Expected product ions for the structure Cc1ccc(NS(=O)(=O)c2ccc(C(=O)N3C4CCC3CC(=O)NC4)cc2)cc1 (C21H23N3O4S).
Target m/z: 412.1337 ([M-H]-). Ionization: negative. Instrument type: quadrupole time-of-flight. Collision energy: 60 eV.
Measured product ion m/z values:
182.098=1.00 "C13H12N-"
106.067=0.58 "C7H8N-"
181.090=0.49
207.094=0.22
105.059=0.17 "C7H7N-"
245.052=0.14 "C13H11NO2S-"
180.082=0.11 "C13H10N-"
306.162=0.11
225.104=0.09 "C14H13N2O-"
93.035=0.08 "C6H5O-"
348.173=0.08
224.108=0.07
251.120=0.05
259.110=0.05
243.114=0.05 "C14H15N2O2-"
248.120=0.04
